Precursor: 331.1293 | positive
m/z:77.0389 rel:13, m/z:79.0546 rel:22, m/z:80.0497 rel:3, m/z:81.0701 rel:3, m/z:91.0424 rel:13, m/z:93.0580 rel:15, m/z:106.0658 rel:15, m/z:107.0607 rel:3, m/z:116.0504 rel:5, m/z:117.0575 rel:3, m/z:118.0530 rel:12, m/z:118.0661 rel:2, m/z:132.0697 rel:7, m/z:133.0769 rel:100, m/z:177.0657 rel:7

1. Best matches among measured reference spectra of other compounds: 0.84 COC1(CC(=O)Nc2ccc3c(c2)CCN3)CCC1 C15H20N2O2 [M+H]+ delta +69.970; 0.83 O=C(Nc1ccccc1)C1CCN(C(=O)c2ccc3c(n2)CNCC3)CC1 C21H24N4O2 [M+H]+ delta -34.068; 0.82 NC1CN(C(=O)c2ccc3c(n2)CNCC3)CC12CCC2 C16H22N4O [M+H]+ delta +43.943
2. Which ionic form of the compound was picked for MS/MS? [M+H]+
3. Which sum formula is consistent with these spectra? C17H18N2O5
4. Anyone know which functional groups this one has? carboxylic acid; amide; carbamate; benzene ring
5. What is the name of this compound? 6-{[4-(2-oxo-1,3-oxazolidin-3-yl)phenyl]carbamoyl}cyclohex-3-ene-1-carboxylic acid
6. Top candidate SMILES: O=C(O)C1CC=CCC1C(=O)Nc1ccc(N2CCOC2=O)cc1
7. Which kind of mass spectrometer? Bruker timsTOF Pro 2
8. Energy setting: 60 eV
9. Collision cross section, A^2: 181.6
